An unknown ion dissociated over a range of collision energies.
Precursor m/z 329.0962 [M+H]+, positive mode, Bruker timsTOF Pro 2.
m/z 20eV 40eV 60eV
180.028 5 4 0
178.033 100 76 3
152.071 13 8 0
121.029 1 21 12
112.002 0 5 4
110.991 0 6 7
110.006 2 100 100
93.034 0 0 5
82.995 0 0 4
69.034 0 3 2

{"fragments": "178.033 C9H8NOS+, 152.071 C8H10NO2+, 121.029 C7H5O2+", "formula": "C17H16N2O3S", "smiles": "CNC(=O)c1ccc(OCc2nc(-c3cccs3)oc2C)cc1"}
